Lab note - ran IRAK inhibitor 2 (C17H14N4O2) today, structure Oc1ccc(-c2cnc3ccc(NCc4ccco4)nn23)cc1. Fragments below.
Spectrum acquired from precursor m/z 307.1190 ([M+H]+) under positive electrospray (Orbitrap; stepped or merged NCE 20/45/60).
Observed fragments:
Intense (over 30%) | 81.033 [C5H5O+], 199.074, 226.085, 227.093 [C12H11N4O+], 307.119 [C17H15N4O2+]
Moderate (5 to 30%) | 53.039 [C4H5+], 134.060, 200.082, 212.082 [C12H10N3O+], 225.078 [C12H9N4O+], 279.125 [C16H15N4O+]
Faint (up to 5%) | 80.037, 96.044 [C5H6NO+], 105.070, 106.065, 107.049, 147.055, 172.063, 197.071, 239.093 [C13H11N4O+]
